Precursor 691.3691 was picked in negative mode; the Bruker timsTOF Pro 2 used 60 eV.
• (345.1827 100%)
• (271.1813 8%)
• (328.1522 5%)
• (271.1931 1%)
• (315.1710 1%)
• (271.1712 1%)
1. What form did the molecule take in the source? [2M-H]-
2. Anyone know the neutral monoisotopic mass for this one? 346.1893
3. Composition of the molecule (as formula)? C19H26N2O4
4. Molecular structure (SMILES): NC(=O)C1CCOC1CC1CCN(Cc2ccc(C(=O)O)cc2)CC1
5. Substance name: 4-[(4-{[(2R,3R)-3-carbamoyloxolan-2-yl]methyl}piperidin-1-yl)methyl]benzoic acid
